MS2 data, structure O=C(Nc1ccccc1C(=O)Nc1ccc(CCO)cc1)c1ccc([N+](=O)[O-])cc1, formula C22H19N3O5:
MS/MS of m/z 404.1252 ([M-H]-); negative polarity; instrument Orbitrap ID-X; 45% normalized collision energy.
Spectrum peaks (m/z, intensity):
**Abundant, 30-100%** 136.077 [C8H10NO-] 238.051 [C14H8NO3-]
**Less abundant, 5-30%** 45.993 [NO2-] 118.066 [C8H8N-] 122.025 [C6H4NO2-] 213.067 [C12H9N2O2-] 268.048 [C14H8N2O4-] 281.092 [C16H13N2O3-]
